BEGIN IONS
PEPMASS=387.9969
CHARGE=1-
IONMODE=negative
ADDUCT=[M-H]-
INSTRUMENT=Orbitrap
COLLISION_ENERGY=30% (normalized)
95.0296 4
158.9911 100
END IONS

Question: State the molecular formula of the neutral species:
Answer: C16H14Cl2FNO3S
Question: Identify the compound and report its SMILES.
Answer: O=C(CCCS(=O)(=O)c1ccc(F)cc1)Nc1cccc(Cl)c1Cl
